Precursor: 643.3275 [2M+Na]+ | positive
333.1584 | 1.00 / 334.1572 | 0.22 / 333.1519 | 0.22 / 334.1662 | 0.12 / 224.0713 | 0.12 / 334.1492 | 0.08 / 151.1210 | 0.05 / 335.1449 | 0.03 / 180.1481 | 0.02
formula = C19H22N2O2
fragments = 333.1584 C19H22N2NaO2+; 224.0713 C14H10NO2+
groups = amide; alcohol; benzene ring; pyridine; pyrrolidine
smiles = Cc1cc(C(=O)N2CCC(O)(C3CC3)C2)c2nccc(C)c2c1
instrument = Bruker timsTOF Pro 2
collision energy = 60 eV
ccs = 258.5
